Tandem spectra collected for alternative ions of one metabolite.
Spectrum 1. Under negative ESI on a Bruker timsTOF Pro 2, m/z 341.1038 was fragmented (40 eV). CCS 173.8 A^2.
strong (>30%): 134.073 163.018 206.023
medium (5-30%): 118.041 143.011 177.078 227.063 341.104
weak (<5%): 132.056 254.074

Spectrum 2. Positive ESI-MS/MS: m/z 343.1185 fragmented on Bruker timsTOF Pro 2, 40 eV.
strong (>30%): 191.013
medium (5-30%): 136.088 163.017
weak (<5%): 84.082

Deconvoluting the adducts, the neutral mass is 342.1111 from 341.1038 as [M-H]-; 342.1112 from 343.1185 as [M+H]+.
Q: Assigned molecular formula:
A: C15H14F4N4O
Q: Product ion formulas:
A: from the [M+H]+ precursor, 191.013 C8H3F4O+
Q: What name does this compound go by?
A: 1-[4-fluoro-3-(trifluoromethyl)benzoyl]-2-(1H-1,2,4-triazol-3-yl)piperidine
Q: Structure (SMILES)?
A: O=C(c1ccc(F)c(C(F)(F)F)c1)N1CCCCC1c1nc[nH]n1
